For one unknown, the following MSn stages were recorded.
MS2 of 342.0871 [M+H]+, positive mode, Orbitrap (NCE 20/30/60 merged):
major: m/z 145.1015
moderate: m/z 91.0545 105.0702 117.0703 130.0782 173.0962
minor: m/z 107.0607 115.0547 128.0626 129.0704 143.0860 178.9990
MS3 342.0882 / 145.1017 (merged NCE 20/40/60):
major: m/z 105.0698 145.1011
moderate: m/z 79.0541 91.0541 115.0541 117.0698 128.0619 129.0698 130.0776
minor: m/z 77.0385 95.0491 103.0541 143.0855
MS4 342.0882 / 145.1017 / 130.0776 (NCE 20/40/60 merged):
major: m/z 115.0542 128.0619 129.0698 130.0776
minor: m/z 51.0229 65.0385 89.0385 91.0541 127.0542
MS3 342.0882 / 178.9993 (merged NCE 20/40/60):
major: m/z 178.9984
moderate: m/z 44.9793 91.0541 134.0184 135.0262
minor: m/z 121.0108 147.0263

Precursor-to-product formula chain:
C15H15F3N3OS+, minus C4H2F3N3OS gives C11H13+, minus CH3 gives C10H10+
Formula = C15H14F3N3OS
Smiles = Cc1cc(C)cc(C2(C(=O)Nc3nnc(C(F)(F)F)s3)CC2)c1
